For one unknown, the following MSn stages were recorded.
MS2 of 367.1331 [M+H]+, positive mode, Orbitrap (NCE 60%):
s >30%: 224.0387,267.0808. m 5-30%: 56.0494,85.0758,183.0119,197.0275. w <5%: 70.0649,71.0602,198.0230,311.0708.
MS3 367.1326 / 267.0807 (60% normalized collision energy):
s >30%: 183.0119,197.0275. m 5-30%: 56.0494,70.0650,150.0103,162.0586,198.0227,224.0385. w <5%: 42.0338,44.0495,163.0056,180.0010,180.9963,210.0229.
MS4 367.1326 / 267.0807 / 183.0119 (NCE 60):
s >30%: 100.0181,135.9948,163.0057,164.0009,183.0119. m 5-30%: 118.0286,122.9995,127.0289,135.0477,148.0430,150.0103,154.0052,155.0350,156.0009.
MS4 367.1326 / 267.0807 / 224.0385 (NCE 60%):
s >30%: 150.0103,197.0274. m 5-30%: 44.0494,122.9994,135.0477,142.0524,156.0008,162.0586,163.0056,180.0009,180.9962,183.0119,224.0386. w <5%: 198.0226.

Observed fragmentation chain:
C17H21ClFN4O2+, minus C5H8O2 gives C12H13ClFN4+, minus C4H8N2 gives C8H5ClFN2+
C17H21ClFN4O2+, minus C5H8O2 gives C12H13ClFN4+, minus C2H5N gives C10H8ClFN3+
FORMULA	C17H20ClFN4O2
SMILES	CC(C)(C)OC(=O)N1CCN(c2ncnc3c(F)cc(Cl)cc23)CC1
